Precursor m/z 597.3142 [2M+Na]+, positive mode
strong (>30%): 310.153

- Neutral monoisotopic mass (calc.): 287.1634
- Molecular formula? C16H21N3O2
- Identify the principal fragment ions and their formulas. 310.153 C16H21N3NaO2+
- MS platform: Bruker timsTOF Pro 2
- Collision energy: 20/40/60 eV combined
- Collision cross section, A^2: 247.1
